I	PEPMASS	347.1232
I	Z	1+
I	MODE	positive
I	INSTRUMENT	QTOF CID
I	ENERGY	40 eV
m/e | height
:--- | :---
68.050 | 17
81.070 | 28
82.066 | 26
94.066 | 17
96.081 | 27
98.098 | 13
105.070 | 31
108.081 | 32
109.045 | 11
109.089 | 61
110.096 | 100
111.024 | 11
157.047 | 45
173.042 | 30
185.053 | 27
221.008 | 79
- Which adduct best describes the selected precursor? [M+H]+
- Monoisotopic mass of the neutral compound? 346.1163
- Precursor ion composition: C15H21F2N2O3S+
- Assign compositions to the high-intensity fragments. 221.008 C8H7F2O3S+; 157.047 C8H7F2O+; 110.096 C7H12N+; 109.089 C7H11N+; 81.070 C6H9+
- Ion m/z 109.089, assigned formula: C7H11N+
- From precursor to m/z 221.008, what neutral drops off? C7H14N2
- MolecularFormula: C15H20F2N2O3S
- Double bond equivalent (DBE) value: 6
- Substructures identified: secondary amine, sulfonamide, benzene ring, piperidine
- Proposed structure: O=S(=O)(NC1CC12CCNCC2)c1ccc(OCC(F)F)cc1
- Any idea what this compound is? N-{6-azaspiro[2.5]octan-1-yl}-4-(2,2-difluoroethoxy)benzene-1-sulfonamide
